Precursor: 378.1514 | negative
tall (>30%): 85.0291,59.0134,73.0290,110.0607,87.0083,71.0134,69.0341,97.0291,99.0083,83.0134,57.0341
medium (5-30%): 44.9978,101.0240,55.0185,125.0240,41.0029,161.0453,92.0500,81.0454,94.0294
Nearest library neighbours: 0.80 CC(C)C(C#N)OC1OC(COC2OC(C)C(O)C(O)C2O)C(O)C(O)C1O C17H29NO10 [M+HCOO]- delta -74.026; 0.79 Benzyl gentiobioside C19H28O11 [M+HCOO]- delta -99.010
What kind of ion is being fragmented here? [M-H]-
Candidate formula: C14H25N3O9
Formula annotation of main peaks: 110.0607 C6H8NO-, 87.0083 C3H3O3-, 85.0291 C4H5O2-, 73.0290 C3H5O2-, 59.0134 C2H3O2-
Single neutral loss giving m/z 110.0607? C8H16N2O8
Which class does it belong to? Organic oxygen compounds > Organooxygen compounds > Carbohydrates and carbohydrate conjugates
Assigned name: Kasuminl
SMILES: CC1OC(OC2C(O)C(O)C(O)C(O)C2O)C(N)CC1N=C(N)C(=O)O
Primary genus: Streptomyces
Instrument: Orbitrap ID-X
Which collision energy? 60% (normalized)
